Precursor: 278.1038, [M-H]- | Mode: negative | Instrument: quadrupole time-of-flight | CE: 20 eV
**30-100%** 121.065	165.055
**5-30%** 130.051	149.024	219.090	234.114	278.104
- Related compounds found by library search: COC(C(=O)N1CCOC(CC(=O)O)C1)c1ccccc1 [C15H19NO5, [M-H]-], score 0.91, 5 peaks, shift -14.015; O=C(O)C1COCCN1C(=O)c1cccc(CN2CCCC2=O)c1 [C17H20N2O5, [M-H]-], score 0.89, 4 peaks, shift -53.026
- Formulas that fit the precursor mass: C10H13F4N5 (+1.3 ppm), C14H17NO5 (+1.4 ppm), C11H18FNO6 (-2.6 ppm), C7H14F5N5O (-2.8 ppm), C7H15ClFN9 (-4.4 ppm); 17 CHNOPSFCl formulas within 10 ppm
- Formula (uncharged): C14H17NO5
- Which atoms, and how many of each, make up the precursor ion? C14H16NO5-
- Please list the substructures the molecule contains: carboxylic acid, amide, methoxy, benzene ring, morpholine
- Can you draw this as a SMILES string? COC(C(=O)N1CCOCC1C(=O)O)c1ccccc1
